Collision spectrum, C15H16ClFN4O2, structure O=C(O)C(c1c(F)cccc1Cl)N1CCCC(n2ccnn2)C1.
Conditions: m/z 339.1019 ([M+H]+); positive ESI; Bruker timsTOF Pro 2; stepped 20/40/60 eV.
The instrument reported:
above 30% of base peak: 270.070 [C13H14ClFNO2+] 159.001 [C7H5ClFO+]. 5-30%: 339.103 [C15H17ClFN4O2+] 226.080 [C12H14ClFN+] 216.023 [C9H8ClFNO2+] 170.017 [C8H6ClFN+] 158.017 [C7H6ClFN+] 143.006 [C7H5ClF+] 138.995 124.100 111.000 95.030 [C6H4F+] 84.082 [C5H10N+] 83.073 [C5H9N+] 75.024. below 5%: 242.075 [C12H14ClFNO+] 224.064 [C12H12ClFN+] 186.996 [C8H5ClFO2+] 82.066 [C5H8N+].
Ion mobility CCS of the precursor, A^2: 168.8
